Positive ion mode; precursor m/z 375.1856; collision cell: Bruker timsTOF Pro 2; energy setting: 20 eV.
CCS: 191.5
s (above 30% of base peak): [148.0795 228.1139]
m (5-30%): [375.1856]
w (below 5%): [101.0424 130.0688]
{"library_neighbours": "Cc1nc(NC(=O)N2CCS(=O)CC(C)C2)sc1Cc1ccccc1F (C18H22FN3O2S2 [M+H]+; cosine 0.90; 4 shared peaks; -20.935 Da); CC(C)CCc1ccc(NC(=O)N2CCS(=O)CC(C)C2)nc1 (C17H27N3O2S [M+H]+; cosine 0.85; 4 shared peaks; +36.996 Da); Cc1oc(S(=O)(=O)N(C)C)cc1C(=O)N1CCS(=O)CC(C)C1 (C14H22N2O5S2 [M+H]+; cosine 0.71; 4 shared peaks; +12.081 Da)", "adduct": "[M+H]+", "neutral_mass": "374.1776", "formula": "C19H26N4O2S", "rdbe": "9", "smiles": "CC1CN(C(=O)Nc2cnn(-c3ccccc3)c2C(C)C)CCS(=O)C1"}
